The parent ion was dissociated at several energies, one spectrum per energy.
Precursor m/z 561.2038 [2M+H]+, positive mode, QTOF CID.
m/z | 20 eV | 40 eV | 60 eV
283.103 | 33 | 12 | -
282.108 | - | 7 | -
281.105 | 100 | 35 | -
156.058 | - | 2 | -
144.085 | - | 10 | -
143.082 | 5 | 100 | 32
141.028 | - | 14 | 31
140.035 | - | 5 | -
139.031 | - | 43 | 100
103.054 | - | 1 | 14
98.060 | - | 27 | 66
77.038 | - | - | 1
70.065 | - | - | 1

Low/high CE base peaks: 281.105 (C14H18ClN2O2+) / 139.031 (C8H8Cl+).
FRAGMENTS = 281.105 C14H18ClN2O2+; 143.082 C6H11N2O2+; 139.031 C8H8Cl+; 103.054 C8H7+; 98.060 C5H8NO+
FORMULA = C14H17ClN2O2
NAME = (2R)-N-[(1S)-1-(2-chlorophenyl)ethyl]-6-oxopiperidine-2-carboxamide
SMILES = CC(NC(=O)C1CCCC(=O)N1)c1ccccc1Cl
